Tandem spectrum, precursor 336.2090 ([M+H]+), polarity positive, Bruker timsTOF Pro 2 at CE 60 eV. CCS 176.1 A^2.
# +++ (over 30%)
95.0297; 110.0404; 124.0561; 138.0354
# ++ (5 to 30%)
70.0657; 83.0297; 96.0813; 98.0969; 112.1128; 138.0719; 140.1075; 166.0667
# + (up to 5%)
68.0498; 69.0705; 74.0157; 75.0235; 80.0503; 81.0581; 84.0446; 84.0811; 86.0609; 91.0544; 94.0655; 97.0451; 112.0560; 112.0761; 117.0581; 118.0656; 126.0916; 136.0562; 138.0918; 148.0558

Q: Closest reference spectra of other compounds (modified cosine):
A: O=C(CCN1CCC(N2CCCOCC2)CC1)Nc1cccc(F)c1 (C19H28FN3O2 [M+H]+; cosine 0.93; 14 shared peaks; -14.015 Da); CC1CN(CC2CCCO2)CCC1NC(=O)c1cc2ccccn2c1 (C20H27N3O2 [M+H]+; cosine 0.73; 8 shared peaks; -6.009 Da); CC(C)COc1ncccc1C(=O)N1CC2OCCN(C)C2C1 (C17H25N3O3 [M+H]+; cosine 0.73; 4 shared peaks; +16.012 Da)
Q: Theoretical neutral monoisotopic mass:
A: 335.2009
Q: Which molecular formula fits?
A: C18H26FN3O2
Q: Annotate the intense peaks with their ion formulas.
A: 166.0667 C9H9FNO+; 138.0719 C8H9FN+; 138.0354 C7H5FNO+; 124.0561 C7H7FN+; 110.0404 C6H5FN+; 96.0813 C6H10N+; 95.0297 C6H4F+; 70.0657 C4H8N+
Q: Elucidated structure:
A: O=C(CCN1CCC(N2CCOCC2)CC1)Nc1cccc(F)c1
